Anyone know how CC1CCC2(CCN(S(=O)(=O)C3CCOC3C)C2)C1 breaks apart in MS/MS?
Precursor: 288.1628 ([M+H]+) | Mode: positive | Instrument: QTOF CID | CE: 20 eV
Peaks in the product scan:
Intense [above 30% of base peak]: 140.1437 [C9H18N+] 224.2010 288.1631 [C14H26NO3S+]
Moderate [5-30%]: 85.0652 [C5H9O+] 138.1281 [C9H16N+] 202.0898 [C9H16NO2S+] 204.1055 [C9H18NO2S+] 220.1003 [C9H18NO3S+]
Faint [below 5%]: 69.0707 [C5H9+] 81.0704 [C6H9+] 83.0496 [C5H7O+] 109.1017 [C8H13+] 123.1168 [C9H15+] 178.0534 [C6H12NO3S+] 206.1905
CCS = 164.1
